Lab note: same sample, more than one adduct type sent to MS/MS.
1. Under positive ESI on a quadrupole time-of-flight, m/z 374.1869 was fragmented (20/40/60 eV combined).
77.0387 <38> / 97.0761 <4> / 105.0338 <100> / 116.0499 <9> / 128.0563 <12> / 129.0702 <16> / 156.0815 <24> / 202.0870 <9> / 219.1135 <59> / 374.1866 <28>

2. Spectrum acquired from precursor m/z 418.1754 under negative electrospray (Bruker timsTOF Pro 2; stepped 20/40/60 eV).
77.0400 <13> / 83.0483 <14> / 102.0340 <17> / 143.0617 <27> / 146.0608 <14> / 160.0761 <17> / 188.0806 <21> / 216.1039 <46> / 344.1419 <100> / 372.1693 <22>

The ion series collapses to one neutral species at 373.1796 from 374.1869 as [M+H]+; 373.1772 from 418.1754 as [M+HCOO]-.
Which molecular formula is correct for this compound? C23H23N3O2
Annotated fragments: from the [M+H]+ precursor, 219.1135 C12H15N2O2+, 156.0815 C11H10N+, 129.0702 C10H9+, 105.0338 C7H5O+, 77.0387 C6H5+
Proposed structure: N#Cc1ccc(C2(NC(=O)C3CCN(C(=O)c4ccccc4)C3)CCC2)cc1
